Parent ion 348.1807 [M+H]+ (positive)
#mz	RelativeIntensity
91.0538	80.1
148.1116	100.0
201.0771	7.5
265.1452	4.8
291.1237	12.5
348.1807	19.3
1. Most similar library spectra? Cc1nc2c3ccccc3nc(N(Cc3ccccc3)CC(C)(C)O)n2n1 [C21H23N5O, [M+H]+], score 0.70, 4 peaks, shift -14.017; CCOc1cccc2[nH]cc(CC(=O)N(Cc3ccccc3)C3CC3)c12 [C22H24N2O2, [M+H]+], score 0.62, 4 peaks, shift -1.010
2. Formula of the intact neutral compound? C20H21N5O
3. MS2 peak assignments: 291.1237 C17H15N4O+; 148.1116 C10H14N+; 91.0538 C7H7+
4. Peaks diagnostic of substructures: 91.0538 = benzyl/tropylium
5. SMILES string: O=C(NCc1ccnc(-n2cccn2)c1)N(Cc1ccccc1)C1CC1
6. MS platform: Orbitrap ID-X
7. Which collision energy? 20% (normalized)
